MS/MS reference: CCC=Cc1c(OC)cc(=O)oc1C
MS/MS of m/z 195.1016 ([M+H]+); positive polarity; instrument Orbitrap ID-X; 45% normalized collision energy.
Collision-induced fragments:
strong (>30%): 43.018 68.997 79.054 91.054 [C7H7+] 115.054 [C9H7+] 117.070 [C9H9+]
medium (5-30%): 83.049 [C5H7O+] 93.070 [C7H9+]
